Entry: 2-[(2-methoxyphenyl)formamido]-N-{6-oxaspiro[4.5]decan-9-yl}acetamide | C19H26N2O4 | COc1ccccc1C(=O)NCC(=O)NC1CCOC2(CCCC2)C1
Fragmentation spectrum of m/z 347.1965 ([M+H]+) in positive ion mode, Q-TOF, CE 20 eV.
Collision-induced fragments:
Abundant, > 30 %: 135.0446 [C8H7O2+] 192.0661 [C10H10NO3+]
Less abundant, 5–30 %: 139.1121 [C9H15O+] 156.1387 [C9H18NO+] 164.0710 [C9H10NO2+] 209.0927 [C10H13N2O3+] 329.1869 [C19H25N2O3+] 347.1971 [C19H27N2O4+]
Low abundance, ≤ 5 %: 74.0606 [C3H8NO+] 121.1019 [C9H13+] 195.1501 [C11H19N2O+]
Ion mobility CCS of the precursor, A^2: 192.4
